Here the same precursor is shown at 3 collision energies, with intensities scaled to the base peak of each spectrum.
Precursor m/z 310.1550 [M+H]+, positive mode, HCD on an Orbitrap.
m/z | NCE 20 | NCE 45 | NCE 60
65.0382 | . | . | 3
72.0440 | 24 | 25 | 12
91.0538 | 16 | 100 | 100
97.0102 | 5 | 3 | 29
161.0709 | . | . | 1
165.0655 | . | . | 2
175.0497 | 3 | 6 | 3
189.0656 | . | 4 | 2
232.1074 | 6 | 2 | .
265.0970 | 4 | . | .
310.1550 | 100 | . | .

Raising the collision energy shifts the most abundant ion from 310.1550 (C18H20N3O2+) to 91.0538 (C7H7+).
FRAGMENTS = 91.0538 C7H7+; 72.0440 C3H6NO+
FORMULA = C18H19N3O2
SMILES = n1c(C)n(Cc2ccccc2)c2cc(C(=O)N(C)C)cc(O)c12
